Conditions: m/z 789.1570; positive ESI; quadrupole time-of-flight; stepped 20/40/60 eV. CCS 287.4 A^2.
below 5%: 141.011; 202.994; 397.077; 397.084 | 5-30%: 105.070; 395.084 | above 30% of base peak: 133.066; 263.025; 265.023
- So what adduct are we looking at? [2M+H]+
- So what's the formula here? C18H19ClN2O4S
- Report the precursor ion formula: C36H39Cl2N4O8S2+
- Write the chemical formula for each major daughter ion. 263.025 C9H12ClN2O3S+, 133.066 C9H9O+, 105.070 C8H9+
- Structure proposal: CC1Oc2ccccc2C1NC(=O)NCc1ccc(S(C)(=O)=O)c(Cl)c1
